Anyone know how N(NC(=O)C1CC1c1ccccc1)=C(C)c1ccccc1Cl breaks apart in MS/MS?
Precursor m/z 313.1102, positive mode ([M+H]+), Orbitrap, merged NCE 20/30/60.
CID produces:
91.0539 3 C7H7+
115.0540 12 C9H7+
117.0697 25 C9H9+
125.0151 5 C7H6Cl+
129.0100 15
132.0807 7 C9H10N+
139.0056 26
145.0646 4 C10H9O+
152.0261 100 C8H7ClN+
154.0416 4 C8H9ClN+
155.0601 3 C10H7N2+
160.0756 4 C10H10NO+
169.0527 7 C8H10ClN2+
195.0321 3 C9H8ClN2O+
313.1098 32 C18H18ClN2O+
